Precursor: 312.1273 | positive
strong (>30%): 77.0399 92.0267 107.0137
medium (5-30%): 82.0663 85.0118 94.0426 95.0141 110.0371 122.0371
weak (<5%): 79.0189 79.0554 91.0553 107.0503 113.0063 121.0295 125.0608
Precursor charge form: [M+H]+
Mass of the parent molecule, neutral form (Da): 311.1191
MolecularFormula: C15H21NO4S
Annotate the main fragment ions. 122.0371 C7H6O2+, 94.0426 C6H6O+, 92.0267 C6H4O+, 82.0663 C5H8N+, 77.0399 C6H5+
Identify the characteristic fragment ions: 77.0399 = phenyl
Propose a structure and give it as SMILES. COc1cccc(OC)c1S(=O)(=O)N1CCC(C2CC2)C1
Molecule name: 3-cyclopropyl-1-(2,6-dimethoxybenzenesulfonyl)pyrrolidine
MS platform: Bruker timsTOF Pro 2
CE: 60 eV
CCS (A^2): 167.5
